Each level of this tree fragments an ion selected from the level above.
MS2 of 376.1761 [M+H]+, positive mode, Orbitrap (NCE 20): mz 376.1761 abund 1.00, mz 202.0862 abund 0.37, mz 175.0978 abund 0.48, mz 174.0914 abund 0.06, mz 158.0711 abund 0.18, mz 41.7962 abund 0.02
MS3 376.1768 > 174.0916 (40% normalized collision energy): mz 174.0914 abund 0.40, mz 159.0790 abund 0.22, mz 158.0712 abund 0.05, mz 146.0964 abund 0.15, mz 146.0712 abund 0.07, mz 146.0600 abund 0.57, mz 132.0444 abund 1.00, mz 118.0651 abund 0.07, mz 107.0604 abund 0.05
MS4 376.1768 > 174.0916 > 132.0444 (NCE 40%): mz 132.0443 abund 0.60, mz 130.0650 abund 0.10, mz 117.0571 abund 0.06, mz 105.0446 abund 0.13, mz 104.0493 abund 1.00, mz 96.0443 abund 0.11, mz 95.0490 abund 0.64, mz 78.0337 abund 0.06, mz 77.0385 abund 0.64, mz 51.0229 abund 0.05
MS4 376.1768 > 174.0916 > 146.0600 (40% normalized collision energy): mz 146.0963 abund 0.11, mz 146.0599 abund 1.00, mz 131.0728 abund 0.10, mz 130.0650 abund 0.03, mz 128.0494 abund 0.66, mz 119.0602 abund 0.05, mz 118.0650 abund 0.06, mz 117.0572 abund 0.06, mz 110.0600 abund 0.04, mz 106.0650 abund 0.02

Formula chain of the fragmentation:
C21H22N5O2+ -(C10H10N4O)-> C11H12NO+ -(C3H6)-> C8H6NO+
C21H22N5O2+ -(C10H10N4O)-> C11H12NO+ -(C2H4)-> C9H8NO+
FORMULA: C21H21N5O2
SMILES: O=C(CCC1Cc2ccccc2NC1=O)NCc1ccc(-n2ccnc2)nc1
